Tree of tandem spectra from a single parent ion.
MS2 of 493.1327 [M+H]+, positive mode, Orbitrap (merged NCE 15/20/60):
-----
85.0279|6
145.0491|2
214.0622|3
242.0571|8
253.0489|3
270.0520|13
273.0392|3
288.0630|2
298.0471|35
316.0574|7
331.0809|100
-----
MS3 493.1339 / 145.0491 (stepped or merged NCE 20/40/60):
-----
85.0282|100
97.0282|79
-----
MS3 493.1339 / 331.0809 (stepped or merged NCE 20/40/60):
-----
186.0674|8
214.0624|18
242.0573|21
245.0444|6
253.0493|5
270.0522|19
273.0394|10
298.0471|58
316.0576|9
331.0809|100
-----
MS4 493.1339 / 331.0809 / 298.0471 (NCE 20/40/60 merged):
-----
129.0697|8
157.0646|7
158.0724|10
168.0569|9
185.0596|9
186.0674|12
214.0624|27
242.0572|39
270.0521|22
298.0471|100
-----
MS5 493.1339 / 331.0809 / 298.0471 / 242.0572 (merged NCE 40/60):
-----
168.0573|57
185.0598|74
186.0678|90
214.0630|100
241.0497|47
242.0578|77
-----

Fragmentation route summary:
C23H25O12+, minus C17H16O8 gives C6H9O4+
C23H25O12+, minus C6H10O5 gives C17H15O7+, minus CH5O gives C16H10O6+, minus C2O2 gives C14H10O4+
Empirical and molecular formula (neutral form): C23H24O12. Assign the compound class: Anthracenes. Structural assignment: COc1c(OC2OC(CO)C(O)C(O)C2O)cc2c(c1O)C(=O)c1c(cc(C)c(O)c1OC)C2=O. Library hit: 3-(beta-D-Glucopyranosyloxy)-1,7-dihydroxy-2,8-dimethoxy-6-methyl-9,10-anthracenedione.
